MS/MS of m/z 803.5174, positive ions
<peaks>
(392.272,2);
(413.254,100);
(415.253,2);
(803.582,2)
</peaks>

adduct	[2M+Na]+
neutral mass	390.2631
formula	C21H34N4O3
instrument	Bruker timsTOF Pro 2
collision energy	stepped 20/40/60 eV
ccs	270.8
